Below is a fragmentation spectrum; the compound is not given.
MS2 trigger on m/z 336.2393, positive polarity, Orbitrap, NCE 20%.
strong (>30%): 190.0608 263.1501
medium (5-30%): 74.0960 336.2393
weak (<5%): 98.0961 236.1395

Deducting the [M+H]+ adduct from the precursor gives 336.2393 - 1.0073 = 335.2320 Da.
Of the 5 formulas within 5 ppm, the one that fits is C17H29N5O2 (-0.3 ppm, RDBE 6).
Assign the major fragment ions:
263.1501 C13H19N4O2+, loss of diethylamine (C4H11N)
190.0608 C9H8N3O2+, loss of C8H22N2
74.0960 C4H12N+, loss of C13H18N4O2
Which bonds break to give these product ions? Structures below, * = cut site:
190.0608 *C(=O)Nc1cc(NC(*)=O)c(C)nc1C
Candidate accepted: CCN(CC)C(=O)Nc1cc(NC(=O)N(CC)CC)c(C)nc1C, C17H29N5O2.
